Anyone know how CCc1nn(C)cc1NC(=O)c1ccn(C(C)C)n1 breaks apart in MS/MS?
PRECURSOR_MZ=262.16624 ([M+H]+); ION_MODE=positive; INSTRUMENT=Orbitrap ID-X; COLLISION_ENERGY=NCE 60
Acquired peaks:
BEGIN PEAKS
69.04441,4
81.03319,3
95.02360,100
109.07567,2
113.03424,8
134.07090,3
137.07056,3
155.08111,3
164.09311,8
END PEAKS
